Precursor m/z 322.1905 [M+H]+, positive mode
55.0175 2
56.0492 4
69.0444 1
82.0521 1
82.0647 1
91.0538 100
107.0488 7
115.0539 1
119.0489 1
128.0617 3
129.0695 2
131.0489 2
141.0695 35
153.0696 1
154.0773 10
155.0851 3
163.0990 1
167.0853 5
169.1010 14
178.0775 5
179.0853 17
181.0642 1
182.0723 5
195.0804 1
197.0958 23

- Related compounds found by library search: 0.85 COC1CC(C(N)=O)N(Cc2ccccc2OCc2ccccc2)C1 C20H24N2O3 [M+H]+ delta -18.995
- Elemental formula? C20H23N3O
- Calculated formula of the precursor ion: C20H24N3O+
- What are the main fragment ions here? 197.0958 C14H13O+; 179.0853 C14H11+; 91.0538 C7H7+
- Do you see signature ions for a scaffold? 91.0538 = benzyl/tropylium
- Functional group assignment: secondary amine, benzene ring, imidazole
- Any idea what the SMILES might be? c1ccc(COc2cccc(CNCCCn3ccnc3)c2)cc1
- MS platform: Orbitrap ID-X
- Collision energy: NCE 60
